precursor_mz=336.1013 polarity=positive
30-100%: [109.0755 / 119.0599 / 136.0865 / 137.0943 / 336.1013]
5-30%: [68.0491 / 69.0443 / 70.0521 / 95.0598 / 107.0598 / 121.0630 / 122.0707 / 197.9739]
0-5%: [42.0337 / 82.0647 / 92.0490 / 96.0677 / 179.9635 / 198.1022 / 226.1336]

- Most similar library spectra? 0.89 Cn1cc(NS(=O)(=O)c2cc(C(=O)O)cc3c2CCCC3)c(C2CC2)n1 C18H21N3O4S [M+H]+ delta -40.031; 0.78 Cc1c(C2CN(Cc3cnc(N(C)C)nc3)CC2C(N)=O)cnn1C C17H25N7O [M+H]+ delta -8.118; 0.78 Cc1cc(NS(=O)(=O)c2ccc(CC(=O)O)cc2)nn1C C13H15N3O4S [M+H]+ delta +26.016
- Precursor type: [M+H]+
- Molecular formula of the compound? C15H17N3O4S
- Which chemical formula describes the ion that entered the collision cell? C15H18N3O4S+
- How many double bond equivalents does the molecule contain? 9
- Annotation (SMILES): Cn1cc(NS(=O)(=O)c2ccc(CC(=O)O)cc2)c(C2CC2)n1
- Instrument: Orbitrap ID-X
- Collision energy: NCE 30
